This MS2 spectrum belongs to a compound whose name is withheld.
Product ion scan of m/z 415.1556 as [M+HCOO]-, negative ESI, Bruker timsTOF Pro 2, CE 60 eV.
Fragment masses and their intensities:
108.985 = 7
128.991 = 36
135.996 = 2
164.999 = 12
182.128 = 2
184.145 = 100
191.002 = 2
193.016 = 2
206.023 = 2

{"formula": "C17H24ClFN4O2", "groups": "amide, tertiary amine, urea, benzene ring, piperazine, aryl fluoride, aryl chloride", "smiles": "CC(C)NC(=O)CN1CCN(C(=O)NCc2ccc(Cl)cc2F)CC1"}
